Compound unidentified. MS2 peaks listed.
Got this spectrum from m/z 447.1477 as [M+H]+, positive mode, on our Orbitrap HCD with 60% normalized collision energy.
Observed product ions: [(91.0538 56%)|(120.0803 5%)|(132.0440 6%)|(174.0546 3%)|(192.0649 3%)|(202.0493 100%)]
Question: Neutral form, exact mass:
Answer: 446.1413
Question: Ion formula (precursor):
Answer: C24H23N4O3S+
Question: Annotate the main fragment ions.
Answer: 202.0493 C11H8NO3+; 132.0440 C8H6NO+; 91.0538 C7H7+
Question: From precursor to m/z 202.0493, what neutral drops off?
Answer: C13H15N3S
Question: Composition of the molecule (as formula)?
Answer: C24H22N4O3S
Question: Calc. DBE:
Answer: 16
Question: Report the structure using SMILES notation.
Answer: O=C(Nc1nc2c(s1)CN(Cc1ccccc1)CC2)c1cccc(N2C(=O)CCC2=O)c1
